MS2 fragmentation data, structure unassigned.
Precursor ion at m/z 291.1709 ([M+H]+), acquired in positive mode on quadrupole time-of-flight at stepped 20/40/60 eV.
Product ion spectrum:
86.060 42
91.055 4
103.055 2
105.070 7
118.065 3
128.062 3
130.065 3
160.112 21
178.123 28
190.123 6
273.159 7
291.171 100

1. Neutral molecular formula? C16H22N2O3
2. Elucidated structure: CC1CN(C(=O)C2CNCCO2)CC(c2ccccc2)O1
